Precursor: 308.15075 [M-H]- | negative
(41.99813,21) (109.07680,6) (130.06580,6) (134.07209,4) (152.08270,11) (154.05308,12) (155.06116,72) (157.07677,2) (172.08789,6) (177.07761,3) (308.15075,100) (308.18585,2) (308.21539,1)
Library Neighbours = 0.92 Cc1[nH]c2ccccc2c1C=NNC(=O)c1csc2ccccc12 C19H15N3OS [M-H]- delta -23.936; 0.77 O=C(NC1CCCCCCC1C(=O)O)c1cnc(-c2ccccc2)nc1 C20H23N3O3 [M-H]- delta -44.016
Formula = C17H19N5O
Fragments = 155.06116 C10H7N2-; 154.05308 C10H6N2-; 152.08270 C7H10N3O-; 130.06580 C9H8N-; 41.99813 CNO-
Groups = amide; benzene ring; indole; pyrazole
Smiles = Cc1[nH]c2ccccc2c1C=NNC(=O)c1cc(C(C)C)[nH]n1
Instrument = Orbitrap ID-X
Collision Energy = merged NCE 20/45/60
